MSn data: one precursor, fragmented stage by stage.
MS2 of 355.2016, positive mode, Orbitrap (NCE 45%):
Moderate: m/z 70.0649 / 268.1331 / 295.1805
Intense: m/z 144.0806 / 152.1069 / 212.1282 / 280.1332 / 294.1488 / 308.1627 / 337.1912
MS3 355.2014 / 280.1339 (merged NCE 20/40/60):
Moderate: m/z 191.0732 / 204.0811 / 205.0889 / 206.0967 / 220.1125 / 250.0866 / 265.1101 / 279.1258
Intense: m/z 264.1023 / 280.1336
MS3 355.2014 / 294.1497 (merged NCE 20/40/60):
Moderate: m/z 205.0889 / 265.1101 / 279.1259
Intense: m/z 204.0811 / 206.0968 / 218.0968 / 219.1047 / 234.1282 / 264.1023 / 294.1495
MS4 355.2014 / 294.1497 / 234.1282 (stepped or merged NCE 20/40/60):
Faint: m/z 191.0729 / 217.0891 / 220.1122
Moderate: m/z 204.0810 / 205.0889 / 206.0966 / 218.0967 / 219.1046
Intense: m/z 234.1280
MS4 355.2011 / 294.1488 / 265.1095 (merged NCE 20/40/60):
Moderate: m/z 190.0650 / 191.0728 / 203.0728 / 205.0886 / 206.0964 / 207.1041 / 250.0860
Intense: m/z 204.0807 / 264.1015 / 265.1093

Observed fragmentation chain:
C21H27N2O3+, minus C3H9NO gives C18H18NO2+
C21H27N2O3+, minus C2H7NO gives C19H20NO2+, minus C2H4O2 gives C17H16N+
C21H27N2O3+, minus C2H7NO gives C19H20NO2+, minus C2H5 gives C17H15NO2+
In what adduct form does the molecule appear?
[M+H]+
Formula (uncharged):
C21H26N2O3
So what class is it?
Alkaloids and derivatives > Eburnan-type alkaloids
Which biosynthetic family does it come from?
Alkaloids > Tryptophan alkaloids
Library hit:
vincamine
Canonical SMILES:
CCC12CCCN3CCc4c(n(c5ccccc45)C(O)(C(=O)OC)C1)C32
Natural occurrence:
Vinca minor, Vinca major and others
